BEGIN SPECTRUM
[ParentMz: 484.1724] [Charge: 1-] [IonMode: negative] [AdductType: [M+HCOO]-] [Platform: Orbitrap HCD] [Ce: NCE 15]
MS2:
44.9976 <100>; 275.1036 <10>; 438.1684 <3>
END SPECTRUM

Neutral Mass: 439.1743
Formula: C23H25N3O6
Neutral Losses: CH2O2 (formic acid from the adduct) to 438.1684
Groups: amide, methoxy, benzene ring
Smiles: COc1cccc(CNC(=O)Cn2nc(-c3cc(OC)c(OC)c(OC)c3)ccc2=O)c1
